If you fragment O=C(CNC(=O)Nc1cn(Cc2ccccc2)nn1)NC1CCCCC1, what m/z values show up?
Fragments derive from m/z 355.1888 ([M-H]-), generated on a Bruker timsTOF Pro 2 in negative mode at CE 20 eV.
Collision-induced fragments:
> 30 %: m/z 181.098
5–30 %: m/z 236.128 155.119
≤ 5 %: m/z 355.189 153.103
